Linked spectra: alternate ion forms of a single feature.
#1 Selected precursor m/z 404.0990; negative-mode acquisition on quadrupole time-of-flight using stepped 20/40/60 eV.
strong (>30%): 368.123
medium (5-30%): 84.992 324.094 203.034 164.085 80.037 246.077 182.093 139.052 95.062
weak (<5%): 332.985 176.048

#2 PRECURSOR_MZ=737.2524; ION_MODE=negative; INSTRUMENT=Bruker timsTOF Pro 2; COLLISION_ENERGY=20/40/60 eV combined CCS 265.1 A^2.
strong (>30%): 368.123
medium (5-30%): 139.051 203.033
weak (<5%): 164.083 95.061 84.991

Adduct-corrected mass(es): 369.1296 from 404.0990 as [M+Cl]-; 369.1298 from 737.2524 as [2M-H]-.
What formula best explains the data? C17H18F3N3O3. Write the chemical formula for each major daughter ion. from the [2M-H]- precursor, 368.123 C17H17F3N3O3-; 203.033 C9H6F3O2-; 164.083 C8H10N3O-. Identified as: 4-(4-ethyl-1H-imidazole-5-carbonyl)-2-[3-(trifluoromethoxy)phenyl]morpholine. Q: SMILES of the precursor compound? CCc1nc[nH]c1C(=O)N1CCOC(c2cccc(OC(F)(F)F)c2)C1.
